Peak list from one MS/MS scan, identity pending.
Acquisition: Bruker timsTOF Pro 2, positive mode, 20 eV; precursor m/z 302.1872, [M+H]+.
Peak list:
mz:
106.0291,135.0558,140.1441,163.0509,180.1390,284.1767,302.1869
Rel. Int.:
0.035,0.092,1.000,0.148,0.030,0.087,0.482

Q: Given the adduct [M+H]+, what is the neutral mass? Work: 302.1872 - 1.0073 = 301.1799 Da.
Formula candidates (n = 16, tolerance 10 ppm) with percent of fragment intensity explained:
C14H24FN3O3 -0.8 ppm, 74%
C17H23N3O2 +3.0 ppm, 100%
C10H20FN9O +8.1 ppm, 83%
m/z 163.0509 fits C17H23N3O2 (as C8H7N2O2+) and rules out C10H20FN9O.
Fragments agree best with C17H23N3O2, which has 8 rings plus double bonds and a +3.0 ppm error.
Main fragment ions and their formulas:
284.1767 C17H22N3O+, loss of water (H2O)
180.1390 C11H18NO+, loss of C6H6N2O
163.0509 C8H7N2O2+, loss of C9H17N
140.1441 C9H18N+, loss of C8H6N2O2
135.0558 C7H7N2O+, loss of C10H17NO
106.0291 C6H4NO+, loss of C11H20N2O
We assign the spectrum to rac-N-{2-[(3aR,6aR)-3,3-dimethyl-octahydrocyclopenta[b]pyrrol-1-yl]-2-oxoethyl}pyridine-3-carboxamide, formula C17H23N3O2, SMILES CC1(C)CN(C(=O)CNC(=O)c2cccnc2)C2CCCC21.
